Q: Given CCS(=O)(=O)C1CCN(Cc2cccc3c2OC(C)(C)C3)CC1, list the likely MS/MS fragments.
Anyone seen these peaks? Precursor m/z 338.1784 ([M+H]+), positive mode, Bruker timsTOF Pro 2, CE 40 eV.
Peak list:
high (30-100%): 119.0500 [C8H7O+]	161.0965 [C11H13O+]. mid (5-30%): 91.0553 [C7H7+]. low (0-5%): 105.0705 [C8H9+]	133.1018 [C10H13+].
Collision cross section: 177.9
